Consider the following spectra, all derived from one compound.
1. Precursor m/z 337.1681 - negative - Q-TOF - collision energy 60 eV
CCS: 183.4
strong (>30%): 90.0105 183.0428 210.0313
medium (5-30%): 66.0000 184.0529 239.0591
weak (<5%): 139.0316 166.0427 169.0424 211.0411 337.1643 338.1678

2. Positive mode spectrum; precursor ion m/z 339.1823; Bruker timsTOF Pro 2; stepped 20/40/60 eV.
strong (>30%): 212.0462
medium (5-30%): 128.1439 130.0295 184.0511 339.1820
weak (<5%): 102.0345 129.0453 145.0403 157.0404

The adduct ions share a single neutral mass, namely 338.1754 from 337.1681 as [M-H]-; 338.1750 from 339.1823 as [M+H]+.
Q: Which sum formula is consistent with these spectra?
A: C19H22N4O2
Q: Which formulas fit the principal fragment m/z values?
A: from the [M-H]- precursor, 239.0591 C12H7N4O2-, 210.0313 C11H4N3O2-, 184.0529 C10H6N3O-
Q: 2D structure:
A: CC1(C)CCCN(C(=O)c2c[nH]n3c2nc(=O)c2ccccc23)CC1
